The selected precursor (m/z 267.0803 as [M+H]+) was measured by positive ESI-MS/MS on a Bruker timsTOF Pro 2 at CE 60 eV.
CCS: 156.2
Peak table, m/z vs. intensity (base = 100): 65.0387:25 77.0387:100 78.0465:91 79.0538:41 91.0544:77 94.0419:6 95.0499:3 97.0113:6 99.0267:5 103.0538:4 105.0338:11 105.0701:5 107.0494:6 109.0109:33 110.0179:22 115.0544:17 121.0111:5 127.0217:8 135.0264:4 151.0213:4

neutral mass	266.0725
precursor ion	C12H15N2O3S+
fragments	115.0544 C9H7+; 110.0179 C6H6S+; 109.0109 C6H5S+; 105.0338 C7H5O+; 91.0544 C7H7+; 79.0538 C6H7+; 78.0465 C6H6+; 77.0387 C6H5+
diagnostic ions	77.0387 = phenyl
formula	C12H14N2O3S
rdbe	7
groups	benzene ring, imidazole
smiles	CCOc1ccc(C)cc1S(=O)(=O)n1ccnc1
